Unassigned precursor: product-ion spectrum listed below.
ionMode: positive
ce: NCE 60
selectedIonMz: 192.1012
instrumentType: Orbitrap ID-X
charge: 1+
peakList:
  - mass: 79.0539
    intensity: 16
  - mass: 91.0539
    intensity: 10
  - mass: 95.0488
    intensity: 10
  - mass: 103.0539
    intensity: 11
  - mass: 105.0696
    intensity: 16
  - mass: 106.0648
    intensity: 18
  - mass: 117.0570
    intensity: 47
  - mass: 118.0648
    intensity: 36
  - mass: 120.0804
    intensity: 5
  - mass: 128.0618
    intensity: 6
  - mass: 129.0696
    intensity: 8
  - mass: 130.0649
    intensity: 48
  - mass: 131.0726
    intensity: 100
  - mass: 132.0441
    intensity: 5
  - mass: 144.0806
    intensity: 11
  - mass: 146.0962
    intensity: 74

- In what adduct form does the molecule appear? [M+H]+
- Neutral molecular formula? C11H13NO2
- Best-matching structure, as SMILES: CC1CC(C(=O)O)c2ccccc2N1
